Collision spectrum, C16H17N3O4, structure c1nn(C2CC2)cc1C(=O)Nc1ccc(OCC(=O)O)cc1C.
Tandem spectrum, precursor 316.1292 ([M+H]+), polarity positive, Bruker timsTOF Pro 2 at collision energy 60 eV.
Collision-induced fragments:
77.039	6	C6H5+
80.049	2
91.055	2	C7H7+
93.058	7	C6H7N+
95.024	100	C4H3N2O+
107.050	3	C7H7O+
122.060	8	C7H8NO+
135.056	100	C7H7N2O+
CCS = 181.0
